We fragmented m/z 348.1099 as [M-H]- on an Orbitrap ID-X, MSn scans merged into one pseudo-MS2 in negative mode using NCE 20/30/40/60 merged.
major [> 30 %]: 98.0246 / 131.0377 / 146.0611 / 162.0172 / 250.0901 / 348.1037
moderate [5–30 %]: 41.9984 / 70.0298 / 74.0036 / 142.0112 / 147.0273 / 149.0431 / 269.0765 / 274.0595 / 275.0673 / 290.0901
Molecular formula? C18H23NO2S2
Propose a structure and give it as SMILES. CC(O)(CNC(=O)C1(c2cccs2)CCCC1)Cc1ccsc1
